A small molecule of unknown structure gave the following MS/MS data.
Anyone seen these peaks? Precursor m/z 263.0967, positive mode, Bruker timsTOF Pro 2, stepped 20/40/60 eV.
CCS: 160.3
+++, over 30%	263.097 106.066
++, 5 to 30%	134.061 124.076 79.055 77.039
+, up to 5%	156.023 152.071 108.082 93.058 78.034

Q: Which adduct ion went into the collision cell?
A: [M+H]+
Q: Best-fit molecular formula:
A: C12H14N4OS
Q: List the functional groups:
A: amide; pyridine
Q: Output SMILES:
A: CCc1ccnc(C(=O)Nc2nnc(CC)s2)c1
